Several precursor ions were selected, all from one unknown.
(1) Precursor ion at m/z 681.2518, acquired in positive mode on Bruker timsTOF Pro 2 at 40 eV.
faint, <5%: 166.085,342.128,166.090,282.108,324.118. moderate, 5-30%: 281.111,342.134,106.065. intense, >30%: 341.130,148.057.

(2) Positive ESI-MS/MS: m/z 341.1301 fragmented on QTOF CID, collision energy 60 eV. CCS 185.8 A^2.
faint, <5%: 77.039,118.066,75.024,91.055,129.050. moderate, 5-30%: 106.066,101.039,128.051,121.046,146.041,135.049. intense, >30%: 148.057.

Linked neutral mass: 340.1223 from 681.2518 as [2M+H]+, 340.1228 from 341.1301 as [M+H]+
Q: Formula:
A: C19H17FN2O3
Q: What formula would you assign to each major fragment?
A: from the [M+H]+ precursor, 148.057 C9H7FN+, 146.041 C9H5FN+, 135.049 C8H6FN+, 77.039 C6H5+
Q: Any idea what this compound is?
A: 3-{4-[2-(5-fluoro-1H-indol-3-yl)acetamido]phenyl}propanoic acid
Q: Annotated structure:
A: O=C(O)CCc1ccc(NC(=O)Cc2c[nH]c3ccc(F)cc23)cc1
